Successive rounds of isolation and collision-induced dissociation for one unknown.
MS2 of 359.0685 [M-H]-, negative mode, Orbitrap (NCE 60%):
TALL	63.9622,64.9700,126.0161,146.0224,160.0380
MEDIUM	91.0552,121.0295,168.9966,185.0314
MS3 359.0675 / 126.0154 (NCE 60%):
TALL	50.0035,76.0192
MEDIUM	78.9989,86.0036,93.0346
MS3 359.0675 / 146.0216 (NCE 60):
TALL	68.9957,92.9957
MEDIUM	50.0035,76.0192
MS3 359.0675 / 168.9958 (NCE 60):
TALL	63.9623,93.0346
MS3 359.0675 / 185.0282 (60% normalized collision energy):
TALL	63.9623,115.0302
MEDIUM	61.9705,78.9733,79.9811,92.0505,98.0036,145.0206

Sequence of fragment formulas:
C15H14F3N2O3S-, minus C9H12FNO3S gives C6H2F2N-
C15H14F3N2O3S-, minus C9H11NO3S gives C6H3F3N-
C15H14F3N2O3S-, minus C8H9F3N2 gives C7H5O3S-
C15H14F3N2O3S-, minus C7H5F3N2 gives C8H9O3S-
1. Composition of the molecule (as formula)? C15H15F3N2O3S
2. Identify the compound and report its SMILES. COCc1ccccc1S(=O)(=O)NCc1cccc(C(F)(F)F)n1
